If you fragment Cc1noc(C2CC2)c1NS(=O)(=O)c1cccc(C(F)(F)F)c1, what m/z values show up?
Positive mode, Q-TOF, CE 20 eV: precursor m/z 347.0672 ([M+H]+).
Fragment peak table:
strong (>30%): 347.068 192.994 138.079
medium (5-30%): 208.988 123.056 112.076 110.084 69.034
weak (<5%): 109.076 69.045
